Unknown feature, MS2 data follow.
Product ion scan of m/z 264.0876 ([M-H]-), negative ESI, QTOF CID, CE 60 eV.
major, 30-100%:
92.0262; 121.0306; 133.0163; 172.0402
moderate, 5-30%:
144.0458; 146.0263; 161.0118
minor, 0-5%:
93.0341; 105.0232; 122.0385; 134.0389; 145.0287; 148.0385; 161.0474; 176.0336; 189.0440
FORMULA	C13H15NO5
NAME	1-(2,4-dimethoxybenzamido)cyclopropane-1-carboxylic acid
SMILES	COc1ccc(C(=O)NC2(C(=O)O)CC2)c(OC)c1
